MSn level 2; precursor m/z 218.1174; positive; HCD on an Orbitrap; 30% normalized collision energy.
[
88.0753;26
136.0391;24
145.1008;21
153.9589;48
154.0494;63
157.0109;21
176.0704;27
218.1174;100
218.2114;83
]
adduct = [M+H-H2O]+
neutral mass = 235.1208
formula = C13H17NO3
fragments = 176.0704 C10H10NO2+; 136.0391 C7H6NO2+
neutral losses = C3H6 (propene) to 176.0704
smiles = CC(C)C1CCc2[nH]c(=O)c(C(=O)O)cc2C1
